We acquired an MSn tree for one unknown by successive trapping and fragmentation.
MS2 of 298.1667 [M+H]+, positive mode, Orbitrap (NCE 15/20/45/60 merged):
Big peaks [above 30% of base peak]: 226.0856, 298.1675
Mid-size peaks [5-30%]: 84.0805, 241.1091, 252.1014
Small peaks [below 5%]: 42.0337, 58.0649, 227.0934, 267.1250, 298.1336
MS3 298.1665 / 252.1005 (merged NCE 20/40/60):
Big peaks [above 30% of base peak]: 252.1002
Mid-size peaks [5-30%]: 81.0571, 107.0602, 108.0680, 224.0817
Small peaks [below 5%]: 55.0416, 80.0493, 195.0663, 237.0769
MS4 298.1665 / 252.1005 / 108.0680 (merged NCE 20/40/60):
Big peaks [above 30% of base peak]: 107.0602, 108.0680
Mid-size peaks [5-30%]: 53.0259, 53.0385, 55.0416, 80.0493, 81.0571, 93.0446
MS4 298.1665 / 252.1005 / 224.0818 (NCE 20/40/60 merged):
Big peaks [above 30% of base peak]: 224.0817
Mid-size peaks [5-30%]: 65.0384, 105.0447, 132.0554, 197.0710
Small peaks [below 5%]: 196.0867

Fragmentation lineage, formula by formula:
C16H20N5O+, minus C2H8N gives C14H12N4O+, minus CH2N gives C13H10N3O+
{"formula": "C16H19N5O", "class": "Organonitrogen compounds / Amines", "smiles": "CN1CCN(c2cc3c(nn2)Oc2ccccc2N3C)CC1", "name": "Pipofezine"}
